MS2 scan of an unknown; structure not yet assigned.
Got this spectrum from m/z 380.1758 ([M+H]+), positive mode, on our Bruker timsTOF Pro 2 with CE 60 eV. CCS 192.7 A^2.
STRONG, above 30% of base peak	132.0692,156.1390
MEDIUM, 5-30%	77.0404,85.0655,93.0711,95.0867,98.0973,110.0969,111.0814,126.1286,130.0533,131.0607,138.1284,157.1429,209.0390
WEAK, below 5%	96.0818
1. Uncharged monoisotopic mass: 379.1678
2. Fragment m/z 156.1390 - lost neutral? C8H8N4O2S
3. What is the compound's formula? C17H25N5O3S
4. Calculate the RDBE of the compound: 8
5. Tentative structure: CCC1(CO)CCCN(Cc2nnnn2-c2ccc(S(C)(=O)=O)cc2)C1
6. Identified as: (3-ethyl-1-{[1-(4-methanesulfonylphenyl)-1H-1,2,3,4-tetrazol-5-yl]methyl}piperidin-3-yl)methanol
